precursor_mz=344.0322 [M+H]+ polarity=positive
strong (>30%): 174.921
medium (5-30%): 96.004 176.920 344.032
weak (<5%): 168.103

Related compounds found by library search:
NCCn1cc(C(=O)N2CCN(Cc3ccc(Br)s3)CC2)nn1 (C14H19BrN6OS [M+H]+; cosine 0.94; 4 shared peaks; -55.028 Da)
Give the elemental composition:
C14H18BrNO2S
Main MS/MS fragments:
174.921 C5H4BrS+, 96.004 C5H4S+
Canonical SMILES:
O=C(O)C1CC2CCCCC2N1Cc1sccc1Br
Proposed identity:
1-[(3-bromothiophen-2-yl)methyl]-octahydro-1H-indole-2-carboxylic acid
Instrument:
Bruker timsTOF Pro 2
CE:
20/40/60 eV combined
CCS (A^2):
162.4
